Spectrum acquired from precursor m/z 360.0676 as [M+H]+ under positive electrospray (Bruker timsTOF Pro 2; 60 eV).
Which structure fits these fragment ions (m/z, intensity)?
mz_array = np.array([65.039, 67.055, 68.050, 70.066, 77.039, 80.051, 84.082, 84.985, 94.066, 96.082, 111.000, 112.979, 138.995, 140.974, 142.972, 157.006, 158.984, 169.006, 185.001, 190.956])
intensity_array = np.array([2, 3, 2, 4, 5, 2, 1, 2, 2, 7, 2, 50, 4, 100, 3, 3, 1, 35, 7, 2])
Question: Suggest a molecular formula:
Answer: C15H18ClNO5S
Question: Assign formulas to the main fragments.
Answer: 169.006 C8H6ClO2+, 140.974 C6H2ClO2+, 112.979 C5H2ClO+
Question: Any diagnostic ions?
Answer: 77.039 = phenyl
Question: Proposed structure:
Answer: O=S(=O)(c1cc2c(cc1Cl)OCCO2)N1CCOC(C2CC2)C1
